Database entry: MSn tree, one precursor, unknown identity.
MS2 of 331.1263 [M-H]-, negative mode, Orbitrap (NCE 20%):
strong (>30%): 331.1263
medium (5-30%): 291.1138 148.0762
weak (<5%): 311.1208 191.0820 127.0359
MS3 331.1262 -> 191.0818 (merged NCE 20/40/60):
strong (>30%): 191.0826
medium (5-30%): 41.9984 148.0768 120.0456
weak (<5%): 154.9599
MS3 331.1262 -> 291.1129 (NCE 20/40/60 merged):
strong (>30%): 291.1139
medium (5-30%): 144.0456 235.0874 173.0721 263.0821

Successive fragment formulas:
C18H17F2N2O2- -(C8H6F2)-> C10H11N2O2-
C18H17F2N2O2- -(F2H2)-> C18H15N2O2-
{"formula": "C18H18F2N2O2", "smiles": "O=C(NCCc1cccc(F)c1F)c1cc(=O)[nH]c2c1CCCC2"}
